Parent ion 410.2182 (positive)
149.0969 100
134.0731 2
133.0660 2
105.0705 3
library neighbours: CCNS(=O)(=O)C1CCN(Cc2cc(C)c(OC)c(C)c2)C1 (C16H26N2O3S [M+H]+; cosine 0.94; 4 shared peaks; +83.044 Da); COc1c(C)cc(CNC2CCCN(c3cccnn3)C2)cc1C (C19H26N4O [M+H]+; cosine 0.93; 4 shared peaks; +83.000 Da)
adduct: [M+H]+
formula: C22H27N5O3
name: 2-(5-{4-methoxy-1-[(4-methoxy-3,5-dimethylphenyl)methyl]piperidin-4-yl}-1,2,4-oxadiazol-3-yl)pyrazine
smiles: COc1c(C)cc(CN2CCC(OC)(c3nc(-c4cnccn4)no3)CC2)cc1C
instrument: Bruker timsTOF Pro 2
collision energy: 40 eV
ccs: 202.3
